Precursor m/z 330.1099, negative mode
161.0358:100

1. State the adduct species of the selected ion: [M-H]-
2. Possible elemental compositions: C16H17N3O5 (+1.1 ppm), C13H21N3O5S (-9.1 ppm), C19H19ClFNO (+9.8 ppm); 59 CHNOPSFCl formulas within 10 ppm
3. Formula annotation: C16H17N3O5
4. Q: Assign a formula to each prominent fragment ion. 161.0358 C8H5N2O2-
5. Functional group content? carboxylic acid; amide; benzene ring; pyrrolidine; pyrimidine
6. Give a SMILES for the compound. O=C(O)C1CCCN1C(=O)CCn1c(=O)[nH]c(=O)c2ccccc21
7. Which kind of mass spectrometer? Bruker timsTOF Pro 2
8. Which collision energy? 60 eV
9. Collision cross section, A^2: 173.6
